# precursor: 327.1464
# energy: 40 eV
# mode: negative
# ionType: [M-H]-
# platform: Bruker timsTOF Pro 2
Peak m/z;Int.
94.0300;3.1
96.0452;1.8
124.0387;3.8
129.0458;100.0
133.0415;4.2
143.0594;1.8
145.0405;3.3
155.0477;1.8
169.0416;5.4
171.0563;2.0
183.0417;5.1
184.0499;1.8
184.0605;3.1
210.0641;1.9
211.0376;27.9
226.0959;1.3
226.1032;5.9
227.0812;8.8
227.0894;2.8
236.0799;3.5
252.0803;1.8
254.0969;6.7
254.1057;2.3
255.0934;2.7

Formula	C17H20N4O3
Smiles	CNC(=O)CC1(O)CCCN(C(=O)c2ccnc3ccncc23)C1
Name	2-[3-hydroxy-1-(1,6-naphthyridine-4-carbonyl)piperidin-3-yl]-N-methylacetamide
